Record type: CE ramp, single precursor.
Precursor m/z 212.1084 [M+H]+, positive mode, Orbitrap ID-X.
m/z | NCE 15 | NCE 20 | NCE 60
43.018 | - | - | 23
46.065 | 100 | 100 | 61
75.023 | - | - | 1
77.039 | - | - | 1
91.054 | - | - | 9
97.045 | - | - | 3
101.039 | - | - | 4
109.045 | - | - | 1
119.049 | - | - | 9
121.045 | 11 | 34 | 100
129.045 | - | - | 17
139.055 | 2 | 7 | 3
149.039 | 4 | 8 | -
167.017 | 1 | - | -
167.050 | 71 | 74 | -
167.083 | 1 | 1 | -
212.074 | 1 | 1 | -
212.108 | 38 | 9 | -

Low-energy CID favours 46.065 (C2H8N+), whereas high-energy CID favours 121.045 (C8H6F+).
1. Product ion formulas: 167.050 C9H8FO2+; 121.045 C8H6F+; 46.065 C2H8N+; 43.018 C2H3O+
2. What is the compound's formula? C11H14FNO2
3. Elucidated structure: CN(C)C(C)(C(=O)O)c1ccc(F)cc1
